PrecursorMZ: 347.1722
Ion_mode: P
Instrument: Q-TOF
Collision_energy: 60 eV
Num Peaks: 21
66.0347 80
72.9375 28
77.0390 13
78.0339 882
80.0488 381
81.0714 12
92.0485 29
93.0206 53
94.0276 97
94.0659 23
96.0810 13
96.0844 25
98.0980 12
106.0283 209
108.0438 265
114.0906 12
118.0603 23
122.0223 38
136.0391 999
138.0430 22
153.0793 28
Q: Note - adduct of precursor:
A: [M+H]+
Q: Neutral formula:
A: C17H22N4O4
Q: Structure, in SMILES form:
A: c1cnc(OC)c(C(=O)N2CCCCCC2c2noc(COC)n2)c1
